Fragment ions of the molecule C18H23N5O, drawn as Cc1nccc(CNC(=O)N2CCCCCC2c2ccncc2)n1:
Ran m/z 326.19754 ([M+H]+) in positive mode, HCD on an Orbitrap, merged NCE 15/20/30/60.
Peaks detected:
(80.04937) 129 C5H6N+, (93.05721) 157 C6H7N+, (98.09633) 94 C6H12N+, (107.06030) 140 C6H7N2+, (118.06505) 285 C8H8N+, (119.07288) 164 C8H9N+, (120.04437) 98 C7H6NO+, (150.06609) 344 C7H8N3O+, (175.12309) 248 C11H15N2+, (177.13861) 1000 C11H17N2+, (203.11785) 271 C12H15N2O+, (326.19743) 399 C18H24N5O+
